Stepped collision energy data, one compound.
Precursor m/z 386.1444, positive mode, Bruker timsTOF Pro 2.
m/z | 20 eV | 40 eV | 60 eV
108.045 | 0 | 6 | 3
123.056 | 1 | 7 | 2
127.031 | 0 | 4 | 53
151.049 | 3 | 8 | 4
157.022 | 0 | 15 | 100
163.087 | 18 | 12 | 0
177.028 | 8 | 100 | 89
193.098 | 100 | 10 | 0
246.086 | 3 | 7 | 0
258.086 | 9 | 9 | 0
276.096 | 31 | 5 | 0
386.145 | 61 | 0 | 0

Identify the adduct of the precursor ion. [M+H]+. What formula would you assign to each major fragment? 276.096 C11H13F3N3O2+, 177.028 C6H4F3N2O+. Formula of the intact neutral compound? C16H18F3N5O3. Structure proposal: O=C(NC1(c2nc(C3CC3)no2)CCOCC1)c1ccnn1CC(F)(F)F. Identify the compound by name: N-[4-(3-cyclopropyl-1,2,4-oxadiazol-5-yl)oxan-4-yl]-1-(2,2,2-trifluoroethyl)-1H-pyrazole-5-carboxamide.
